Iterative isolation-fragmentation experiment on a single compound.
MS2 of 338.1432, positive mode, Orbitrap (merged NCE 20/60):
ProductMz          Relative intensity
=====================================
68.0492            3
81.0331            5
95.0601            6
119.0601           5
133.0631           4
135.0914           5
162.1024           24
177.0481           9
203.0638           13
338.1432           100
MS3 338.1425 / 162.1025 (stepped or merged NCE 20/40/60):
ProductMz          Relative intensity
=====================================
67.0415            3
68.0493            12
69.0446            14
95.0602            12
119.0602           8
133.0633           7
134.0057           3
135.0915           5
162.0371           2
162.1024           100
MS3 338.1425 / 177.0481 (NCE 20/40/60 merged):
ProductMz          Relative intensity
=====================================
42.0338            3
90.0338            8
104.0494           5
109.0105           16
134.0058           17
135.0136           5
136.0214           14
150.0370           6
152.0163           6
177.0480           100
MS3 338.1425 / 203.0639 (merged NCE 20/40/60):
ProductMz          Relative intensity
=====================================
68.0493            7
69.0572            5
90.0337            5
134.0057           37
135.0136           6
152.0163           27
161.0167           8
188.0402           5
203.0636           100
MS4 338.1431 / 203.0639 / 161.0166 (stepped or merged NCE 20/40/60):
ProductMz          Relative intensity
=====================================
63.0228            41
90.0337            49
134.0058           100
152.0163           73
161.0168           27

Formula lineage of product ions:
C18H20N5S+, minus C9H8N2S gives C9H12N3+
C18H20N5S+, minus C9H11N3 gives C9H9N2S+
C18H20N5S+, minus C7H9N3 gives C11H11N2S+, minus C3H6 gives C8H5N2S+
1. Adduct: [M+H]+
2. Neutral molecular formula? C18H19N5S
3. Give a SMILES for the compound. c1ccc2c(N3CCN(c4ccnc(C5CC5)n4)CC3)nsc2c1
